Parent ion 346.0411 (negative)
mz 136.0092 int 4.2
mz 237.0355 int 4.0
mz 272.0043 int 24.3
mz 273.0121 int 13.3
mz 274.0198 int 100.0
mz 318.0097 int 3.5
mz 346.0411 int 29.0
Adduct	[M-H]-
Candidate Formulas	C9H16ClF5NO3P (+2.1 ppm), C9H10F5N5O2S (+2.4 ppm), C16H14ClN3O2S (-3.3 ppm), C10H13ClF3N3O5 (-3.5 ppm), C13H15Cl2F4NO (+4.9 ppm); 51 CHNOPSFCl formulas within 5 ppm
Formula	C16H14ClN3O2S
Precursor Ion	C16H13ClN3O2S-
Smiles	CCOC(=O)c1sc2ncnc(Nc3ccc(Cl)cc3)c2c1C
Name	ethyl 4-(4-chloroanilino)-5-methylthieno[2,3-d]pyrimidine-6-carboxylate
Instrument	Orbitrap ID-X
Collision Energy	NCE 45
